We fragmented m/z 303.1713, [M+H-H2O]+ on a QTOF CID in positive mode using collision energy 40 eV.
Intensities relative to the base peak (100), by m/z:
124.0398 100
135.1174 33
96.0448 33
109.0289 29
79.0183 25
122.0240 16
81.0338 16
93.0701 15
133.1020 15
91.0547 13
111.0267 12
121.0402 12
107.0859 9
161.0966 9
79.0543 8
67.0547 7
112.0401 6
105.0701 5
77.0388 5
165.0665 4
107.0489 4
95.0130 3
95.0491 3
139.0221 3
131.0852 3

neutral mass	320.1736
fragments	135.1174 C10H15+; 124.0398 C6H6NO2+; 96.0448 C5H6NO+
formula	C17H24N2O4
smiles	NC(=O)c1ccc(CNC(=O)C2CC(O)(C3CCCCC3)C2)o1
name	5-{[(3-cyclohexyl-3-hydroxycyclobutyl)formamido]methyl}furan-2-carboxamide
